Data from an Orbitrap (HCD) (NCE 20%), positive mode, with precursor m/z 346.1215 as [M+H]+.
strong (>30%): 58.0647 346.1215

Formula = C17H19N3O3S
Smiles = Cc1ccc(S(=O)(=O)Nc2ccc3onc(CN(C)C)c3c2)cc1
